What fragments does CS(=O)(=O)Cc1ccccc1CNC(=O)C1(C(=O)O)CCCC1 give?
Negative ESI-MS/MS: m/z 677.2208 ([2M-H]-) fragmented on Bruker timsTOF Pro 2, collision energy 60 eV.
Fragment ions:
over 30% | 78.9862,214.1243,294.1176
5 to 30% | 63.9629,112.0762
up to 5% | 116.0498,230.1558
